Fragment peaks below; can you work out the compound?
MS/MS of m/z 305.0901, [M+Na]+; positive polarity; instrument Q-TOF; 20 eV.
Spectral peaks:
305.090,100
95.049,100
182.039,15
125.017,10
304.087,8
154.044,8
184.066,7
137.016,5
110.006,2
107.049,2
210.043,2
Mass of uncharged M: 282.1004. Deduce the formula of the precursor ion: C16H14N2NaO3+. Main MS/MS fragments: 304.087 C16H13N2NaO3+; 95.049 C6H7O+. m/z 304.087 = C16H13N2NaO3+. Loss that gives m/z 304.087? H. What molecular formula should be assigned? C16H14N2O3. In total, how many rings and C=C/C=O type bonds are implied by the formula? 11. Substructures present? amide, methoxy, nitrile, benzene ring. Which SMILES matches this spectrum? COc1ccc(NC(=O)COc2ccccc2C#N)cc1.
